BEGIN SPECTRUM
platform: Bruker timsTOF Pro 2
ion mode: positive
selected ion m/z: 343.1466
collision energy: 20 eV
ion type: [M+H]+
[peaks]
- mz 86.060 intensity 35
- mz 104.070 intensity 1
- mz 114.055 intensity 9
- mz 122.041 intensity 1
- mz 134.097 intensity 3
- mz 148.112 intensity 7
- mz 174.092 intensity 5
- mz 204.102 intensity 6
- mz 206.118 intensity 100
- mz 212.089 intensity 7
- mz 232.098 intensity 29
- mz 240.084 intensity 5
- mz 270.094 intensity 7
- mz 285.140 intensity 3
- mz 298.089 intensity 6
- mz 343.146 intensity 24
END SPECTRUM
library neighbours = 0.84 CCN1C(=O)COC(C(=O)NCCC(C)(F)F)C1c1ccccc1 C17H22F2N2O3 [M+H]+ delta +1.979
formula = C16H20F2N2O4
fragments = 232.098 C10H15FNO4+, 114.055 C5H8NO2+, 86.060 C4H8NO+
smiles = CCN1C(=O)COC(C(=O)NCC(F)(F)CO)C1c1ccccc1
